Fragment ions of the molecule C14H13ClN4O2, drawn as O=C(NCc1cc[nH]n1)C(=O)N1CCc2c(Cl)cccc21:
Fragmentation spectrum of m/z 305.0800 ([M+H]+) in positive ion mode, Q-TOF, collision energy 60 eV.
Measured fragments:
pic 81.0447 / 100,
pic 89.0384 / 2,
pic 90.0465 / 2,
pic 91.0544 / 7,
pic 99.0224 / 2,
pic 116.0500 / 3,
pic 117.0575 / 20,
pic 118.0648 / 11,
pic 119.0728 / 10,
pic 126.0343 / 7,
pic 127.0416 / 9,
pic 145.0523 / 7,
pic 154.0418 / 8,
pic 162.0110 / 22
CCS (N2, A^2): 173.8
